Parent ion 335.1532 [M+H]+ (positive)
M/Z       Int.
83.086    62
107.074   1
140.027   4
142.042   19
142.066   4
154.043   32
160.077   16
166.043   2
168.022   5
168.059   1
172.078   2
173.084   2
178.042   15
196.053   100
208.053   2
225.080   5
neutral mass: 334.1448
candidate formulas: C13H20F2N4O4 (+2.0 ppm), C9H25ClFN6O2P (+3.0 ppm), C18H23ClN2O2 (+3.3 ppm), C15H23FO7 (+9.4 ppm); 51 CHNOPSFCl formulas within 10 ppm
formula: C18H23ClN2O2
precursor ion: C18H24ClN2O2+
smiles: Cc1ccc(Cl)c(NC(=O)C2CN(C(=O)C3CCCCC3)C2)c1
instrument: Bruker timsTOF Pro 2
collision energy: 40 eV
